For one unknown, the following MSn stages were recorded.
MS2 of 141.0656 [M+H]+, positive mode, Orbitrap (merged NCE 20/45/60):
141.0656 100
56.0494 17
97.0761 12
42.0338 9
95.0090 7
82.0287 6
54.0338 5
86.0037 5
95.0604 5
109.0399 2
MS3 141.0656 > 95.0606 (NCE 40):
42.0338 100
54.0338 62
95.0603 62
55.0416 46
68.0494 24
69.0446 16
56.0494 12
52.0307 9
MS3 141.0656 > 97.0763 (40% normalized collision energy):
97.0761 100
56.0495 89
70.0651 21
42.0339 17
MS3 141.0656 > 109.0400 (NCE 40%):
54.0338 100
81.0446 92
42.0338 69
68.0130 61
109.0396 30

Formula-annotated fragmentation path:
C6H9N2O2+ -(CH2O2)-> C5H7N2+
C6H9N2O2+ -(CO2)-> C5H9N2+
C6H9N2O2+ -(CH4O)-> C5H5N2O+
{"formula": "C6H8N2O2", "smiles": "Cc1ncn(C)c1C(=O)O"}
